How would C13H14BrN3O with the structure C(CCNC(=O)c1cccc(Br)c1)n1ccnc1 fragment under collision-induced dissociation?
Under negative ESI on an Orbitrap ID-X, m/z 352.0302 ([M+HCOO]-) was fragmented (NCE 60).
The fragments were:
m/z 78.9183 h 100 id Br-
m/z 67.0296 h 35 id C3H3N2-
m/z 44.9977 h 31
m/z 41.9980 h 2 id CNO-
